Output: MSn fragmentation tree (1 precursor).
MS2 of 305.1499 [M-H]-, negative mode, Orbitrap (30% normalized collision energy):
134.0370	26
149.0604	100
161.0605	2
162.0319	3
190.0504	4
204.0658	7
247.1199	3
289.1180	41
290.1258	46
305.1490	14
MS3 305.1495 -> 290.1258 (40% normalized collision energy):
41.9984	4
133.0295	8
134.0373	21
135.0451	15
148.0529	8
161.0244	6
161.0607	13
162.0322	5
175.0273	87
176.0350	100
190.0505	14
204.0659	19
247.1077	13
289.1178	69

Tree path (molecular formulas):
C16H21N2O4- -(CH3)-> C15H18N2O4-
What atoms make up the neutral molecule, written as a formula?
C16H22N2O4
Class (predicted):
Cinnamic acids and derivatives / Hydroxycinnamic acids and derivatives
Exam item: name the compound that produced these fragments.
(E)-N-(4-acetamidobutyl)-3-(4-hydroxy-3-methoxyphenyl)prop-2-enamide
Proposed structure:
COc1cc(C=CC(=O)NCCCCNC(C)=O)ccc1O
